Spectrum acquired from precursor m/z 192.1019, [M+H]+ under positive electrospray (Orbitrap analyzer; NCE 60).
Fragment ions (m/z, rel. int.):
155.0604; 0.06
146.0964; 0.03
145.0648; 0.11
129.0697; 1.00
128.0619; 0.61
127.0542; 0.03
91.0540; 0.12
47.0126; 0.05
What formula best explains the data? C11H13NO2. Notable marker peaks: 91.0540 = benzyl/tropylium. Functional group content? carboxylic acid, primary amine, benzene ring. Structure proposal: NC1(C(=O)O)CCc2ccccc2C1.
